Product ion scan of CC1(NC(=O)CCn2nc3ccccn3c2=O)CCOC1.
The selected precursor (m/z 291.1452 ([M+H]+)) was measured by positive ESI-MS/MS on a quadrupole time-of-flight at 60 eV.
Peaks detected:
strong (>30%): 93.0450 136.0511
medium (5-30%): 78.0344 94.0525
weak (<5%): 92.0370 108.0567 148.0512
